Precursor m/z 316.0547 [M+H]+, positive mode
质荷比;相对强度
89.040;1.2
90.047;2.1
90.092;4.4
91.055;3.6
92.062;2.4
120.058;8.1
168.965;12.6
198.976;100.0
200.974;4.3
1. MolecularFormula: C13H18BrNO3
2. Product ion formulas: 198.976 C8H8BrO+, 168.965 C7H6Br+, 120.058 C8H8O+, 91.055 C7H7+, 90.092 C4H12NO+
3. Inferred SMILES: CCC(CO)NC(=O)Cc1cc(OC)ccc1Br
4. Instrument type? Bruker timsTOF Pro 2
5. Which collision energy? 40 eV
6. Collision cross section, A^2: 160.8
